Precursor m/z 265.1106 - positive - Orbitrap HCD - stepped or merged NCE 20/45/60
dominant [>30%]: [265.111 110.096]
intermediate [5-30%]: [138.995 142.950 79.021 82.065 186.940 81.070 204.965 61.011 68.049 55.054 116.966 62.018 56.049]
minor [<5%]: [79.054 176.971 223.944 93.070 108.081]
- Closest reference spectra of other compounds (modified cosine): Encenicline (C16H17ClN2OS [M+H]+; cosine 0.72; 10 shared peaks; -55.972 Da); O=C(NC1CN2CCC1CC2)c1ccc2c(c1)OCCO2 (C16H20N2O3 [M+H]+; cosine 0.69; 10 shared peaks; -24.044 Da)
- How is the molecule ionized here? [M+H]+
- Molecular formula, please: C14H17ClN2O
- Interpreted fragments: 138.995 C7H4ClO+, 110.096 C7H12N+, 82.065 C5H8N+, 81.070 C6H9+, 79.054 C6H7+, 68.049 C4H6N+, 56.049 C3H6N+, 55.054 C4H7+
- What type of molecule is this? Benzenoids > Benzene and substituted derivatives > Benzoic acids and derivatives
- Detected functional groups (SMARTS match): amide; tertiary amine; benzene ring; piperidine; aryl chloride
- Translate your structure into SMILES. O=C(NC1CN2CCC1CC2)c1ccc(Cl)cc1
